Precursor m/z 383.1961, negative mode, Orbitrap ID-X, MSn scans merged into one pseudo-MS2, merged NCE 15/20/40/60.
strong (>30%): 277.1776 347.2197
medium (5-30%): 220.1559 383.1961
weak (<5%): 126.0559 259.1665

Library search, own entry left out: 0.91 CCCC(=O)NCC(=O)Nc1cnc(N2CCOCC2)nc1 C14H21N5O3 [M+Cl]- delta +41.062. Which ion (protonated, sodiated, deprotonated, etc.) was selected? [M+Cl]-. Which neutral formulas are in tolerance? C17H36N2OS2 (-0.6 ppm), C12H28F4N6O (+1.8 ppm), C17H28N6O2 (-1.9 ppm), C19H37ClOS (+3.8 ppm), C17H30F6 (+4.4 ppm); 11 CHNOPSFCl formulas within 5 ppm. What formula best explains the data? C17H28N6O2. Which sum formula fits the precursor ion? C17H28ClN6O2-. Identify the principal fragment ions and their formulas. 347.2197 C17H27N6O2-; 277.1776 C13H21N6O-; 220.1559 C11H18N5-. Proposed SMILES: CCCC(=O)NCC(=O)Nc1c(C)nc(N2CCN(C)CC2)nc1C.
